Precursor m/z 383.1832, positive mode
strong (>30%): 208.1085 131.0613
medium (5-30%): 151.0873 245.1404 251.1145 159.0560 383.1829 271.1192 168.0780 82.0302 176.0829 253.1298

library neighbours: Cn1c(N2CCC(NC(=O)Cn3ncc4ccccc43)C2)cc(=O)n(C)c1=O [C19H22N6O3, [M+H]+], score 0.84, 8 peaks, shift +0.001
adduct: [M+H]+
candidate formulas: C19H22N6O3 (+1.5 ppm), C14H28F2N6S2 (-6.7 ppm), C9H23ClF4N10 (+7.2 ppm), C24H30S2 (-7.8 ppm); 84 CHNOPSFCl formulas within 10 ppm
formula: C19H22N6O3
smiles: c12ccccc1nn(CC(=O)NC1CCN(c3cc(=O)n(C)c(=O)n3C)C1)c2
instrument: Bruker timsTOF Pro 2
collision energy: 40 eV
ccs: 187.2
